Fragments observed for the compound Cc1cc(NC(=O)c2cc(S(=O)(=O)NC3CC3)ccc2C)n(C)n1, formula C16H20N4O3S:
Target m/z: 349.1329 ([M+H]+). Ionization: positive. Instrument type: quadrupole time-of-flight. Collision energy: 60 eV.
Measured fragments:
+++ (>30%): 89.0388 / 90.0467 / 118.0417 / 130.0657. ++ (5-30%): 77.0387 / 106.0659 / 107.0496 / 112.0873 / 115.0545 / 116.0617 / 117.0613 / 127.0549 / 128.0619 / 129.0700 / 142.0654 / 144.0804 / 156.0812 / 157.0881 / 164.0164 / 186.1029.
